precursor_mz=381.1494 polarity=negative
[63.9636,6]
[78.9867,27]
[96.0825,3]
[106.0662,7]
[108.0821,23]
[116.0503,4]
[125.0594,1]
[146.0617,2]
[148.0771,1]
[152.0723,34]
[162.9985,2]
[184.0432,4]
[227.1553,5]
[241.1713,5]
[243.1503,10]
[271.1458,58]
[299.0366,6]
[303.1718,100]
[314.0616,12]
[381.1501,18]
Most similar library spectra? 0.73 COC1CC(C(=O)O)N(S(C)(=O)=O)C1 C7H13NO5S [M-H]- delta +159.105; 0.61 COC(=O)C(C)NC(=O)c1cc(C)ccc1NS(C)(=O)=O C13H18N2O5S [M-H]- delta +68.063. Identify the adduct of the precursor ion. [M-H]-. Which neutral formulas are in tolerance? C18H26N2O5S (+1.1 ppm), C9H26ClF2N8O2P (-1.6 ppm), C15H27FN2O6S (-1.9 ppm), C10H22F4N6O5 (-5.5 ppm), C17H29Cl2FN2O2 (-6.1 ppm); 105 CHNOPSFCl formulas within 10 ppm. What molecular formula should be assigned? C18H26N2O5S. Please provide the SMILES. COC(=O)C1(NC(=O)CN(c2ccccc2C)S(C)(=O)=O)CCCCC1. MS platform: Bruker timsTOF Pro 2. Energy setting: stepped 20/40/60 eV. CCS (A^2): 188.4.
